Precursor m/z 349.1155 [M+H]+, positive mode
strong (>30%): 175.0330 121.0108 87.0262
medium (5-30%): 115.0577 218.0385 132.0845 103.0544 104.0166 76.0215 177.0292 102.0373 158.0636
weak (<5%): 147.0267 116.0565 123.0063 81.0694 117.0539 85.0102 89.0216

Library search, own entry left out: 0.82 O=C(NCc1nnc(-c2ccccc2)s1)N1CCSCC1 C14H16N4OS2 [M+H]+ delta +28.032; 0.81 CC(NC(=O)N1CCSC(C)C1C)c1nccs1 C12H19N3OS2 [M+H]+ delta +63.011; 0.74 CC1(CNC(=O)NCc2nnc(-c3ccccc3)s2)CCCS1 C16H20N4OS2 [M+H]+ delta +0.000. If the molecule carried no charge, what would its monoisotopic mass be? 348.1079. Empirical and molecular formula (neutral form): C16H20N4OS2. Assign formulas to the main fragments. 218.0385 C10H8N3OS+, 175.0330 C9H7N2S+, 132.0845 C6H14NS+, 115.0577 C6H11S+, 104.0166 C3H6NOS+, 102.0373 C4H8NS+, 87.0262 C4H7S+, 76.0215 C2H6NS+. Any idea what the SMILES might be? CC1SCCN(C(=O)NCc2nnc(-c3ccccc3)s2)C1C. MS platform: Bruker timsTOF Pro 2. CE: 40 eV. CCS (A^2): 186.4.
